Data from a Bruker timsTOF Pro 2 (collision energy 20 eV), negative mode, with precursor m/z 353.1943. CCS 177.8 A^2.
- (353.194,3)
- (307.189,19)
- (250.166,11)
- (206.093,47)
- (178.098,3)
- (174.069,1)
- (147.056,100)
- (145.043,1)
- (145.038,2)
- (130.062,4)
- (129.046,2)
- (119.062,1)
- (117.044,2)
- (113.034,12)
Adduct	[M+HCOO]-
Candidate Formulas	C14H24N6O2 (+0.1 ppm), C11H25FN6O3 (-3.6 ppm), C19H29FS (-4.2 ppm), C13H28N2O6 (+4.4 ppm), C14H29FN2O2S (+8.8 ppm); 17 CHNOPSFCl formulas within 10 ppm
Formula	C14H24N6O2
Precursor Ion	C15H25N6O4-
Fragments	307.189 C14H23N6O2-, 250.166 C12H20N5O-, 147.056 C8H7N2O-, 130.062 C4H8N3O2-, 113.034 C4H5N2O2-
Name	3-methyl-1-(2-oxo-2-{3-[4-(propan-2-yl)-4H-1,2,4-triazol-3-yl]piperidin-1-yl}ethyl)urea
Smiles	CNC(=O)NCC(=O)N1CCCC(c2nncn2C(C)C)C1
